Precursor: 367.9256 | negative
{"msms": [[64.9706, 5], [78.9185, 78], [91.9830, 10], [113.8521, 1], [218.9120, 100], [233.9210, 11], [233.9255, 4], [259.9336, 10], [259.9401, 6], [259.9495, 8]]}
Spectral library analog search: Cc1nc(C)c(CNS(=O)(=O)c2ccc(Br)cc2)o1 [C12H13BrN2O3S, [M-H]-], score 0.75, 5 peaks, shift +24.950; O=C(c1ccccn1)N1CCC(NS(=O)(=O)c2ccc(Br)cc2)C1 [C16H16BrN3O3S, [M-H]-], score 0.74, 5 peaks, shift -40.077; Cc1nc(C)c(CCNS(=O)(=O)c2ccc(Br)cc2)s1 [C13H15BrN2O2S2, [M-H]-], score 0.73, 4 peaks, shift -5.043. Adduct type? [M-H]-. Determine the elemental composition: C10H12BrNO5S2. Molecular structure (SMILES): CS(=O)CCNS(=O)(=O)c1cc(Br)cc(C(=O)O)c1. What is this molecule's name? 3-bromo-5-[(2-methanesulfinylethyl)sulfamoyl]benzoic acid. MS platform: Bruker timsTOF Pro 2. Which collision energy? 40 eV. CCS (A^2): 166.3.
